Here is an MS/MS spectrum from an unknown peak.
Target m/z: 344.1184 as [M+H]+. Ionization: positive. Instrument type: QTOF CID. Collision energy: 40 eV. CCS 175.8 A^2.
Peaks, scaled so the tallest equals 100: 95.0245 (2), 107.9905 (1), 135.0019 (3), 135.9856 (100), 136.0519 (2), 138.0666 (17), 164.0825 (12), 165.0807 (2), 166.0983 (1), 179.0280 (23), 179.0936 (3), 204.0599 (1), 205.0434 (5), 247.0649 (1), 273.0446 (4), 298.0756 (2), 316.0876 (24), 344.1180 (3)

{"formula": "C16H17N5O2S", "smiles": "CCOc1ccnc(N2CCN(C(=O)c3sccc3C#N)CC2)n1", "name": "2-[4-(4-ethoxypyrimidin-2-yl)piperazine-1-carbonyl]thiophene-3-carbonitrile"}
